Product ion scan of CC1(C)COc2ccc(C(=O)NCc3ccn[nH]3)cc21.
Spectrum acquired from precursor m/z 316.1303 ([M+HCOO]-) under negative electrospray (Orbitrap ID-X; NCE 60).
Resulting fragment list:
strong (>30%): 44.9978
medium (5-30%): 41.9981 [CNO-] 190.0875 [C11H12NO2-]
weak (<5%): 67.0297 [C3H3N2-]
